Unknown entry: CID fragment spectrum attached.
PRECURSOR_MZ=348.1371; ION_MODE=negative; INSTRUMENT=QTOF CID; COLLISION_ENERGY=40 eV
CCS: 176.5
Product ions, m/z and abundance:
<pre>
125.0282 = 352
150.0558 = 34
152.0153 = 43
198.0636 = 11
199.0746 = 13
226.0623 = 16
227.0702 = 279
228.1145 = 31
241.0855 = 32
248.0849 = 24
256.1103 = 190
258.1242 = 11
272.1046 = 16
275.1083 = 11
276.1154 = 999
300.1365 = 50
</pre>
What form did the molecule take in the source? [M-H]-. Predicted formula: C17H20FN3O4. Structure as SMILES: CCn1nc(C)c(C(=O)Nc2ccc(OC(C)C(=O)O)c(F)c2)c1C.
